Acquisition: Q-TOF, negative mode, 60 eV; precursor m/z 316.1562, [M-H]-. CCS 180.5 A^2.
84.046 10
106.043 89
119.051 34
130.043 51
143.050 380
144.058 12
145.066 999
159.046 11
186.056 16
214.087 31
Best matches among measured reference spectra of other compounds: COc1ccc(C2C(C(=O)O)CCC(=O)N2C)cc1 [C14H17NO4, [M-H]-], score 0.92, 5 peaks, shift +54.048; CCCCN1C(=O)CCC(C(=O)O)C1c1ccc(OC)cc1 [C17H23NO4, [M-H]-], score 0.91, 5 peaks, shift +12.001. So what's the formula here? C18H23NO4. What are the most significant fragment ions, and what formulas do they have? 145.066 C10H9O-, 143.050 C10H7O-, 106.043 C7H6O-. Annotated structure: c1cc(OC)ccc1CC1CCCCN1C(=O)C1CC1C(=O)O.
